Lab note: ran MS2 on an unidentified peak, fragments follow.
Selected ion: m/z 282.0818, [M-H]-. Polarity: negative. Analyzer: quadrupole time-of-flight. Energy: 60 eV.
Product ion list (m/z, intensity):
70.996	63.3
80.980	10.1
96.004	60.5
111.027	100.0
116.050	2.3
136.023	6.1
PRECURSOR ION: C13H16NO4S-
FRAGMENTS: 136.023 C7H6NS-, 111.027 C6H7S-, 96.004 C5H4S-
FORMULA: C13H17NO4S
GROUPS: carboxylic acid; amide; morpholine; thiophene
SMILES: C1OCCN(C(=O)c2csc(C)c2C)C1CC(=O)O
